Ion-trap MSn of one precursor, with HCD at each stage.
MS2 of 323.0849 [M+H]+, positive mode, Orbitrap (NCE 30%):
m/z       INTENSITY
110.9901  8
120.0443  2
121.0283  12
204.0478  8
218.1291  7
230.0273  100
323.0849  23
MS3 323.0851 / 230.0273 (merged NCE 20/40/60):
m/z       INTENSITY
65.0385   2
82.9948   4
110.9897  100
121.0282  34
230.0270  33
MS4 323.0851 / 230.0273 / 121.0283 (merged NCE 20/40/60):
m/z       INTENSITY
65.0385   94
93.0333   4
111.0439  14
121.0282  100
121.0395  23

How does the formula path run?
C18H15N2O2S+, minus C6H7N gives C12H8NO2S+
Predicted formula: C18H14N2O2S
Identify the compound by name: N-[4-(phenylcarbamoyl)phenyl]thiophene-2-carboxamide
Candidate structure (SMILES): O=C(Nc1ccccc1)c1ccc(NC(=O)c2cccs2)cc1
